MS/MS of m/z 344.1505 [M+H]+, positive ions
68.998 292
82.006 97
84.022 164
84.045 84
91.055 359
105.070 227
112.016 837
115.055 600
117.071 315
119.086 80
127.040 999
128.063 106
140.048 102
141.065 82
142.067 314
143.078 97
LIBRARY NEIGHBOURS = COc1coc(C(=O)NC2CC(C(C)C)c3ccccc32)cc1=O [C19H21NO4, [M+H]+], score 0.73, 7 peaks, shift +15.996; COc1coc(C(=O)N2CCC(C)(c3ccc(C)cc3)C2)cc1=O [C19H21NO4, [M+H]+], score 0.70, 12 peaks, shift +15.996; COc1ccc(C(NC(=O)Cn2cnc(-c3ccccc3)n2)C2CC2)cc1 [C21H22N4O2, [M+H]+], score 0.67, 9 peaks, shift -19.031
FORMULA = C19H21NO5
FRAGMENTS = 142.067 C10H8N+, 128.063 C10H8+, 127.040 C6H7O3+, 117.071 C9H9+, 115.055 C9H7+, 105.070 C8H9+, 91.055 C7H7+, 84.022 C4H4O2+
GROUPS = amide; methoxy; benzene ring; morpholine
SMILES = COc1coc(C(=O)N2CC(c3ccccc3C)OCC2C)cc1=O
INSTRUMENT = Bruker timsTOF Pro 2
COLLISION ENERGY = 60 eV
CCS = 174.9
